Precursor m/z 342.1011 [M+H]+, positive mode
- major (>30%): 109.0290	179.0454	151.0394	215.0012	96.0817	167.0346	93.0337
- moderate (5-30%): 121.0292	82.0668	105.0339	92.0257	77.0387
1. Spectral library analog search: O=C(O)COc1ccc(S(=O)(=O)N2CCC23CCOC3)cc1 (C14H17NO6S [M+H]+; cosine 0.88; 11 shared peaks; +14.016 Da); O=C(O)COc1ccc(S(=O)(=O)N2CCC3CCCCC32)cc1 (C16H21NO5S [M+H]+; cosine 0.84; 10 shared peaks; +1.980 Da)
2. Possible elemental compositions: C15H19NO6S (+1.5 ppm), C14H9F2N9 (-3.1 ppm), C17H21Cl2NO2 (-3.3 ppm), C11H12F5N5O2 (+7.9 ppm); 80 CHNOPSFCl formulas within 10 ppm
3. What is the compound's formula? C15H19NO6S
4. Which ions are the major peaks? 215.0012 C8H7O5S+; 151.0394 C8H7O3+; 121.0292 C7H5O2+; 96.0817 C6H10N+; 93.0337 C6H5O+
5. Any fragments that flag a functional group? 77.0387 = phenyl
6. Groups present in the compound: carboxylic acid, sulfonamide, benzene ring
7. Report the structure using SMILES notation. O=C(O)COc1ccc(S(=O)(=O)N2CCOCC3(CC3)C2)cc1
8. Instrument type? Bruker timsTOF Pro 2
9. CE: 40 eV
10. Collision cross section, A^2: 174.0
